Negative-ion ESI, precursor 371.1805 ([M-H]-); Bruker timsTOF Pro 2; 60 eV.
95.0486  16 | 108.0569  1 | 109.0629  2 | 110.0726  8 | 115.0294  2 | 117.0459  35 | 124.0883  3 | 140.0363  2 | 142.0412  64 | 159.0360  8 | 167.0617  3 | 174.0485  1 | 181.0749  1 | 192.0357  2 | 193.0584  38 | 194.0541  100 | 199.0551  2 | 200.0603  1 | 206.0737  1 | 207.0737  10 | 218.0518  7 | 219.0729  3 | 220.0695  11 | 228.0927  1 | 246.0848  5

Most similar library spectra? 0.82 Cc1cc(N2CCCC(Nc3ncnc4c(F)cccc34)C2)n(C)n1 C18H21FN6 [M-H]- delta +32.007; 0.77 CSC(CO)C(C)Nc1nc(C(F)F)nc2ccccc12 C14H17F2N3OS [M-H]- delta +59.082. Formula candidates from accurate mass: C19H22F2N6 (+1.0 ppm), C11H29FN8OS2 (-3.2 ppm), C17H34ClFO3S (-6.3 ppm); 74 CHNOPSFCl formulas within 10 ppm. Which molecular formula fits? C19H22F2N6. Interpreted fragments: 194.0541 C9H6F2N3-; 193.0584 C10H7F2N2-; 142.0412 C8H4N3-. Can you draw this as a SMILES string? C1CCC(Nc2nc(C(F)F)nc3ccccc23)CN1c1cc(C)nn1C. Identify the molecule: 2-(difluoromethyl)-N-[1-(1,3-dimethyl-1H-pyrazol-5-yl)piperidin-3-yl]quinazolin-4-amine.
